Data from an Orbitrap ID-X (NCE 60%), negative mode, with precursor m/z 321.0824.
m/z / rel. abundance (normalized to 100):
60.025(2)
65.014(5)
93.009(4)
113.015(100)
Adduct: [M-H]-. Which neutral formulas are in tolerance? C14H15FN4O2S (-0.9 ppm), C18H20Cl2O (+1.7 ppm), C9H18F3N2O5P (-2.7 ppm), C11H16F2N4O3S (-4.5 ppm); 35 CHNOPSFCl formulas within 5 ppm. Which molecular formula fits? C14H15FN4O2S. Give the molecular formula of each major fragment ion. 65.014 C3HN2-. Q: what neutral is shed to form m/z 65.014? C11H13FN2O2S. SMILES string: s1cccc1NC(=O)N1CCCC(Oc2ncc(F)cn2)C1.
